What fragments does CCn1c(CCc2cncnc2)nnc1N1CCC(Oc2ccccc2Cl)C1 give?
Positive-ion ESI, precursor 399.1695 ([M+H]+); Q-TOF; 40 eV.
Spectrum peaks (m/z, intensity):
peak_mz I(rel) ion
231.1358 100 C11H15N6+
271.1668 16 C14H19N6+
399.1700 14 C20H24ClN6O+
243.1356 9 C12H15N6+
203.1052 7
202.1089 5 C10H12N5+
179.1294 4 C9H15N4+
150.0903 2
